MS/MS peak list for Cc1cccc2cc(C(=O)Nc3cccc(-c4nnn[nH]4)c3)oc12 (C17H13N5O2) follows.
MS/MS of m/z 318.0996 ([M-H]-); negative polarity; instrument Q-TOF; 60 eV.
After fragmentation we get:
#mass|RA
78.036|0.04
107.053|0.08
118.031|0.02
130.041|0.10
131.050|1.00
131.056|0.16
142.031|0.04
142.034|0.02
155.050|0.02
166.067|0.04
174.057|0.02
190.068|0.03
206.098|0.02
217.066|0.02
218.073|0.03
232.076|0.03
CCS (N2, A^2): 186.4
